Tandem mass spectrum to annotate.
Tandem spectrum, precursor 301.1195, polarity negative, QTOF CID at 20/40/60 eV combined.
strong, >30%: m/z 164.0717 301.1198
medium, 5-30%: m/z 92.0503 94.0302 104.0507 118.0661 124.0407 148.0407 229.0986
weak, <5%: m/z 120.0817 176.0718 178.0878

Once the [M-H]- adduct is accounted for, M = 301.1195 + 1.0073 = 302.1268 Da.
We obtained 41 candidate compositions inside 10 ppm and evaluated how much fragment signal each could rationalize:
C16H18N2O4 +0.4 ppm, 100%
C9H18N8O2S -1.9 ppm, 100%
C11H19ClN6O2 +3.2 ppm, 100%
C10H19N6O3P +3.8 ppm, 100%
Coverage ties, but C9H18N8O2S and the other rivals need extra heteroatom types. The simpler C16H18N2O4 is right (+0.4 ppm; RDBE 9).
MS2 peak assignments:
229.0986 C13H13N2O2-, loss of C3H4O2
164.0717 C9H10NO2-, loss of C7H7NO2
148.0407 C8H6NO2-, loss of C8H11NO2
124.0407 C6H6NO2-, loss of C10H11NO2
118.0661 C8H8N-, loss of C8H9NO4
104.0507 C7H6N-, loss of C9H11NO4
94.0302 C5H4NO-, loss of C11H13NO3
Fragment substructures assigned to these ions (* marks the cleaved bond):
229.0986 *c1cccc(N(*)Cc2noc3c2COCC3)c1
164.0717 *N(CC)c1cccc(C(=O)O)c1
124.0407 *c1noc2c1COCC2
118.0661 *c1cccc(N(*)CC)c1
Solution: 3-[ethyl({4H,6H,7H-pyrano[3,4-d][1,2]oxazol-3-yl}methyl)amino]benzoic acid (C16H18N2O4), SMILES CCN(Cc1noc2c1COCC2)c1cccc(C(=O)O)c1.
